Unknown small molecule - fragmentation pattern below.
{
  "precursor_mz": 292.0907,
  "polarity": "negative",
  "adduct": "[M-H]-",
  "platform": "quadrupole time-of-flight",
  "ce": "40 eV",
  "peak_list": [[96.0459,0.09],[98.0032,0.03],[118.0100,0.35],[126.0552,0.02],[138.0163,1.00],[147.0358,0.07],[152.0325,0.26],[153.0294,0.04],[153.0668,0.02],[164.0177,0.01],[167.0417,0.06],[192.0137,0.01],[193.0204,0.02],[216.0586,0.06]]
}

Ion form [M-H]-; neutral M computed as 292.0907 + 1.0073 = 293.0980.
34 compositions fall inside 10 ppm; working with C14H13F2N3O2 (+1.3 ppm; RDBE 9).
Identify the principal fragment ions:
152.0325 C8H4F2N-, loss of C6H8N2O2
147.0358 C8H4FN2-, loss of C6H8FNO2
138.0163 C7H2F2N-, loss of C7H10N2O2
118.0100 C7HFN-, loss of C7H11FN2O2
96.0459 C5H6NO-, loss of C9H6F2N2O
With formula C14H13F2N3O2, the structure that explains the spectrum is N#Cc1c(F)cc(CNC(=O)C2CCCC(=O)N2)cc1F.
Without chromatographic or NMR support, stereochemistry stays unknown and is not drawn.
